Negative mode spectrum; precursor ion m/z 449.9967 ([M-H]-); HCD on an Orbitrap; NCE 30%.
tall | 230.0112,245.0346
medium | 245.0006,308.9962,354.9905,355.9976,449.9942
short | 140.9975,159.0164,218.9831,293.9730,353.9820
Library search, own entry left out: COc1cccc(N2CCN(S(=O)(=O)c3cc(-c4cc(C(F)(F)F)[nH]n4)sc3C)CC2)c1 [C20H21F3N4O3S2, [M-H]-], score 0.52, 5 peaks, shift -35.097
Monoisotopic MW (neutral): 451.0039
Formula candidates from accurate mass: C16H13ClF3N3O3S2 (+0.2 ppm), C20H8ClFN5O3P (+0.5 ppm), C12H6F5N9OS2 (-3.8 ppm); 177 CHNOPSFCl formulas within 5 ppm
Which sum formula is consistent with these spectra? C16H13ClF3N3O3S2
Assign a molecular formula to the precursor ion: C16H12ClF3N3O3S2-
What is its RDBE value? 10
Superclass/class: Sulfanilides
Resolved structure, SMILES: n1[nH]c(C(F)(F)F)cc1-c1cc(S(=O)(=O)Nc2cc(Cl)ccc2OC)c(C)s1
